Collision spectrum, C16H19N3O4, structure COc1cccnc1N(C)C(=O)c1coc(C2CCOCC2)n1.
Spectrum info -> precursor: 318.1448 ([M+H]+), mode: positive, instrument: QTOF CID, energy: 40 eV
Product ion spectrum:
180.066; 1.000
193.098; 0.604
150.055; 0.549
152.071; 0.499
94.065; 0.495
206.093; 0.361
122.060; 0.321
124.076; 0.279
106.065; 0.278
134.060; 0.268
96.081; 0.237
162.058; 0.229
179.082; 0.182
191.070; 0.166
79.054; 0.150
164.058; 0.140
137.071; 0.132
77.039; 0.083
67.054; 0.083
107.049; 0.078
